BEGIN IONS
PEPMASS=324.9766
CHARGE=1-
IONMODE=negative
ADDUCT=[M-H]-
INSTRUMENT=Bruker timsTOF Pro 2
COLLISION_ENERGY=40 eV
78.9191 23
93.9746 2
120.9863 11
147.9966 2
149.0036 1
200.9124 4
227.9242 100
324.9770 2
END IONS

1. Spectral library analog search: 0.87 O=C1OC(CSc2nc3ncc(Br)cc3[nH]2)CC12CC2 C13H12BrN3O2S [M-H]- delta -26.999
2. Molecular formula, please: C11H11BrN4OS
3. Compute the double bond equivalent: 8
4. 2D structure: CN1CC(Nc2ncnc3cc(Br)sc23)CC1=O
5. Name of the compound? (4S)-4-({6-bromothieno[3,2-d]pyrimidin-4-yl}amino)-1-methylpyrrolidin-2-one
